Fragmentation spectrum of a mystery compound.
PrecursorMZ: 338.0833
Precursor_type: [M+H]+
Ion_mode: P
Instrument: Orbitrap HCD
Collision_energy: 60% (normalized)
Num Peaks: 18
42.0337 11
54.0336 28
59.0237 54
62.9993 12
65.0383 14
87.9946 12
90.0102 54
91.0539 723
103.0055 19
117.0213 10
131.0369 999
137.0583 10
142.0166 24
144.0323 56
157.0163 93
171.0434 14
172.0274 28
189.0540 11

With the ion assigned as [M+H]+, the free molecule has mass 338.0833 - 1.0073 = 337.0760.
5 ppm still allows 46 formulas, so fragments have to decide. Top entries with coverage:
C13H16N5O2PS -0.6 ppm, 100%
C12H12FN7O2S +0.9 ppm, 100%
C14H16ClN5OS -1.1 ppm, 100%
C16H17Cl2N3O +3.4 ppm, 100%
C9H10F3N7O4 +4.1 ppm, 100%
Spectrum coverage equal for C14H16ClN5OS and C16H17Cl2N3O. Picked C14H16ClN5OS, -1.1 ppm, RDBE 9.
Identify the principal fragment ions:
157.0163 C6H6ClN2O+, loss of C8H11N3S
144.0323 C5H7ClN3+, loss of C9H10N2OS
131.0369 C5H8ClN2+, loss of C9H9N3OS
91.0539 C7H7+, loss of C7H10ClN5OS; benzyl/tropylium
59.0237 CH3N2O+, loss of C13H14ClN3S
Pretty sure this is Cc1nn(C)c(C(=O)NNC(=S)NCc2ccccc2)c1Cl - formula checks out as C14H16ClN5OS.
